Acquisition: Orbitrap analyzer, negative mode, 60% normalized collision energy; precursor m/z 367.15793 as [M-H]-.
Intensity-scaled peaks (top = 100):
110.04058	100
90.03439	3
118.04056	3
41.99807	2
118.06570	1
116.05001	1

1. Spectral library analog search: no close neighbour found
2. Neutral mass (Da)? 368.1649
3. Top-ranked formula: C20H21FN4O2
4. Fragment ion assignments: 110.04058 C6H5FN-, 90.03439 C6H4N-
5. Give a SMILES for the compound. O=C(Nc1ccc(F)cc1)NC1CCN(C(=O)N2CCc3ccccc32)C1
